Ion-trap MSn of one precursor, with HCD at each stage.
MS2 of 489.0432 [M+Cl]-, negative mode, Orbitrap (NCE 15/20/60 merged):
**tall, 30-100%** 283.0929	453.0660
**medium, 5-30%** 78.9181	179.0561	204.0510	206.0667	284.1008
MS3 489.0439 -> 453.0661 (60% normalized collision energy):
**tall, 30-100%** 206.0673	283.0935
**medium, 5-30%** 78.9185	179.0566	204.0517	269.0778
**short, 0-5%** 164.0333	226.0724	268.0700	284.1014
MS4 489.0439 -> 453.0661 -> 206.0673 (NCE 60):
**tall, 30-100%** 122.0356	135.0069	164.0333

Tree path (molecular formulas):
C20H19BrClN6O2- -(ClH)-> C20H18BrN6O2- -(C12H10BrN)-> C8H8N5O2-
Formula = C20H19BrN6O2
Smiles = Cn1c(=O)c2c(nc(NCc3cccnc3)n2Cc2cccc(Br)c2)n(C)c1=O
Name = 7-[(3-bromophenyl)methyl]-1,3-dimethyl-8-(3-pyridinylmethylamino)purine-2,6-dione
